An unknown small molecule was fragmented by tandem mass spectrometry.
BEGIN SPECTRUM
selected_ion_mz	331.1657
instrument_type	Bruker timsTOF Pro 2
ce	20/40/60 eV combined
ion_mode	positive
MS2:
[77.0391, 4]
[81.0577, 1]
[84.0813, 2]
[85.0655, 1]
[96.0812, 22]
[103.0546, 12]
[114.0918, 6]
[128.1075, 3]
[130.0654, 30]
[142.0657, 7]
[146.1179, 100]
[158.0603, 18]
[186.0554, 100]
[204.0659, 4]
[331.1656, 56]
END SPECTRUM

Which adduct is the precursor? [M+H]+. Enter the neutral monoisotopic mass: 330.1580. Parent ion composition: C18H23N2O4+. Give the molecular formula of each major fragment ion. 186.0554 C11H8NO2+; 158.0603 C10H8NO+; 146.1179 C7H16NO2+; 142.0657 C10H8N+; 130.0654 C9H8N+; 114.0918 C6H12NO+; 96.0812 C6H10N+; 77.0391 C6H5+. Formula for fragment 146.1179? C7H16NO2+. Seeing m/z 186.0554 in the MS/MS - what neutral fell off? C7H15NO2. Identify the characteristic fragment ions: 77.0391 = phenyl. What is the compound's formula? C18H22N2O4. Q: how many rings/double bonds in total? 9. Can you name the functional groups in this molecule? amide, phenol, alcohol, methoxy, benzene ring, pyridine, pyrrolidine. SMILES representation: COCC1(CO)CCN(C(=O)c2cnc3cc(C)ccc3c2O)C1.
